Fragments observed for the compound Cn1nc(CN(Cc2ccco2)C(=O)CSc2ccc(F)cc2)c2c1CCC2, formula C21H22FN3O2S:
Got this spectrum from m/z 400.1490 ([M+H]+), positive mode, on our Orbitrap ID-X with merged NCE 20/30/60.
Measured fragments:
81.0331;999,135.0914;893,400.1480;163,53.0384;125,203.1179;96,215.1180;65,67.0539;56,318.1076;39,94.0647;32,150.1023;28
